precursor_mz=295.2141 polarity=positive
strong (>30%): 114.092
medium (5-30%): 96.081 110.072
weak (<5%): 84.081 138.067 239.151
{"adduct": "[M+H]+", "neutral_mass": "294.2056", "candidate_formulas": "C8H26N10S (+1.9 ppm), C15H26N4O2 (+4.2 ppm), C12H30N4O2S (-7.2 ppm); 11 CHNOPSFCl formulas within 10 ppm", "formula": "C15H26N4O2", "fragments": "138.067 C6H8N3O+, 114.092 C6H12NO+, 110.072 C5H8N3+, 96.081 C6H10N+", "rdbe": "5", "smiles": "c1(NC(=O)CN2CCC(O)CC2)cc(C)nn1C(C)(C)C", "instrument": "Bruker timsTOF Pro 2", "collision_energy": "40 eV", "ccs": "177.2"}
